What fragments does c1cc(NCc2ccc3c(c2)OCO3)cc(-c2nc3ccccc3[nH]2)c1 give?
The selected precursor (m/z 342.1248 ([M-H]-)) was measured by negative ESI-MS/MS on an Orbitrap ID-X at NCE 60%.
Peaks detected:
S, 30-100%: 180.068 207.078 [C13H9N3-]. M, 5-30%: 206.071 [C13H8N3-].
